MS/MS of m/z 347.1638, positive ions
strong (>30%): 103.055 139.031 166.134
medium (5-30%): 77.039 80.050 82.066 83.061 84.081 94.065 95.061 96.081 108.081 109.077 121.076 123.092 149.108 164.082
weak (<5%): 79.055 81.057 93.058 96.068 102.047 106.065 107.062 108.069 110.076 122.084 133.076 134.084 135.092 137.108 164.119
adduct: [M+H]+
candidate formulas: C13H20F2N6O3 (+0.1 ppm), C18H23ClN4O (+1.4 ppm), C14H28ClFO6 (+2.0 ppm), C16H22N6OS (-3.1 ppm), C19H18N6O (+6.7 ppm); 64 CHNOPSFCl formulas within 10 ppm
formula: C18H23ClN4O
fragments: 166.134 C9H16N3+, 139.031 C8H8Cl+, 109.077 C6H9N2+, 103.055 C8H7+, 77.039 C6H5+
smiles: CC(NC(=O)N1CCC(c2cncn2C)CC1)c1ccc(Cl)cc1
instrument: Bruker timsTOF Pro 2
collision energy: 60 eV
ccs: 176.9
